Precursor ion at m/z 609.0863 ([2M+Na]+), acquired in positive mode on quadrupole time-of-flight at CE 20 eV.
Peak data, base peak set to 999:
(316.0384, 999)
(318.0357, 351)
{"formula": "C11H16ClNO4S", "fragments": "316.0384 C11H16ClNNaO4S+"}
